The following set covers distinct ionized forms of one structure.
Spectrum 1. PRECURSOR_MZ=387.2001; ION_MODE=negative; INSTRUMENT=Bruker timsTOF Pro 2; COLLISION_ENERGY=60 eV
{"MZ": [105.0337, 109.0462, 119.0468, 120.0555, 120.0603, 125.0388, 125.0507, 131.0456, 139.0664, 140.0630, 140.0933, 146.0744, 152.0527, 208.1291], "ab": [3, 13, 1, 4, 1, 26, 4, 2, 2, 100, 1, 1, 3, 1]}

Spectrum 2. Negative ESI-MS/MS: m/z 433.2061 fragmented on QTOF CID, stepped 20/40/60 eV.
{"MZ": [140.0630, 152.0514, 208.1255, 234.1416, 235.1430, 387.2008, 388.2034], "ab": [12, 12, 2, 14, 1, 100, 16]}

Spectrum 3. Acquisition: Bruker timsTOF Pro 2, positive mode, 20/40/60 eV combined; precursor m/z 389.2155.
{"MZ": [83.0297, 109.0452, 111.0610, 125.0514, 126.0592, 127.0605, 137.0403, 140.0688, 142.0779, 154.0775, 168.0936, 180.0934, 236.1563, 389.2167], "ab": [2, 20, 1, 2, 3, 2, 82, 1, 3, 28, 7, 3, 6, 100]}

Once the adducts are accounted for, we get 388.2074 from 387.2001 as [M-H]-, 388.2079 from 433.2061 as [M+HCOO]-, 388.2082 from 389.2155 as [M+H]+.
Anyone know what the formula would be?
C21H26F2N4O
Major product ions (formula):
from the [M+HCOO]- precursor, 387.2008 C21H25F2N4O-, 234.1416 C13H17FN3-, 152.0514 C8H7FNO-, 140.0630 C6H7FN3-
What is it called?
N-[(1R)-1-[1-(6-ethyl-5-fluoropyrimidin-4-yl)piperidin-4-yl]ethyl]-4-fluoro-3-methylbenzamide
Write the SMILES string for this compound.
CCc1ncnc(N2CCC(C(C)NC(=O)c3ccc(F)c(C)c3)CC2)c1F
